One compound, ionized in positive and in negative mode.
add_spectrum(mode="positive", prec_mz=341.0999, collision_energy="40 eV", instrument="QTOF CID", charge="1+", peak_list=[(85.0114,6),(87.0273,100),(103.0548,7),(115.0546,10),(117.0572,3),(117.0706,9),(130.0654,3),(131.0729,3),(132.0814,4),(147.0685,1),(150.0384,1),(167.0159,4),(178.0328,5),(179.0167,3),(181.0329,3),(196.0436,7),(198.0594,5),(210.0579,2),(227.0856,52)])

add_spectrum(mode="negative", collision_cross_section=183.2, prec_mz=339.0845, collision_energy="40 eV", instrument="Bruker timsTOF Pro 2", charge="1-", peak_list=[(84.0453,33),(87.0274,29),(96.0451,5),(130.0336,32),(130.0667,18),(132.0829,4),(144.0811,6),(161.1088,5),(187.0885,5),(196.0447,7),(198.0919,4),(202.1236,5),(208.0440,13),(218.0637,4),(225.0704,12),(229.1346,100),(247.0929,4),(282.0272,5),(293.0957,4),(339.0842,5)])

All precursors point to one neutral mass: 340.0926 from 341.0999 as [M+H]+; 340.0918 from 339.0845 as [M-H]-.
{"formula": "C15H20N2O3S2", "fragments": "from the [M-H]- precursor, 208.0440 C10H10NO2S-, 130.0667 C9H8N-, 130.0336 C5H8NOS-, 87.0274 C4H7S-, 84.0453 C4H6NO-", "smiles": "CNS(=O)(=O)c1cccc2c1CCN(C(=O)C1CCSC1)C2"}
